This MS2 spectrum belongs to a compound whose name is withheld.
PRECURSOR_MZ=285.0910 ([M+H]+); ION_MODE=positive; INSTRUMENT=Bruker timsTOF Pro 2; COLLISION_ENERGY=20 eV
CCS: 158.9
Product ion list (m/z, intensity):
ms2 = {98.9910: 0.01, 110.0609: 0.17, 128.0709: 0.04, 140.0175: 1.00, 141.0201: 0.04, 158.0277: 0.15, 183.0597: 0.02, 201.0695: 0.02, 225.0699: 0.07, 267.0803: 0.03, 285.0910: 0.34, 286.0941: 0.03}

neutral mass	284.0831
precursor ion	C12H17N2O4S+
fragments	225.0699 C10H13N2O2S+; 140.0175 C6H6NOS+; 110.0609 C6H8NO+
neutral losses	C2H4O2 (acetic acid) to 225.0699
formula	C12H16N2O4S
rdbe	6
groups	carboxylic acid; amide; morpholine; thiazole
smiles	Cc1nc(C(=O)N2CCOC(CC(=O)O)C2)c(C)s1
